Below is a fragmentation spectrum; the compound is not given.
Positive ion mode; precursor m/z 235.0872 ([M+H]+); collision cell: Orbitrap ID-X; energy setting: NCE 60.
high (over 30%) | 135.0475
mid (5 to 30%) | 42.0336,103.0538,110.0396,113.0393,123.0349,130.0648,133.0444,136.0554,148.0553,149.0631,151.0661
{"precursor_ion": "C12H12FN2O2+", "formula": "C12H11FN2O2", "groups": "carboxylic acid; benzene ring; pyrazole; aryl fluoride", "smiles": "Cc1nn(-c2ccc(F)cc2)c(C)c1C(=O)O"}
